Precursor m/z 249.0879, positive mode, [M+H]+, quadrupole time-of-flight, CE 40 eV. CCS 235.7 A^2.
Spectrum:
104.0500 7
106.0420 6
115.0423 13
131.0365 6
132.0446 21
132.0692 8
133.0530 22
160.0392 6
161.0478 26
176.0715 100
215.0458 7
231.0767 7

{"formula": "C12H12N2O4", "fragments": "231.0767 C12H11N2O3+, 215.0458 C11H7N2O3+, 106.0420 C7H6O+", "rdbe": "8", "smiles": "COc1ccc(-c2cc(C(=O)O)[nH]n2)cc1OC"}
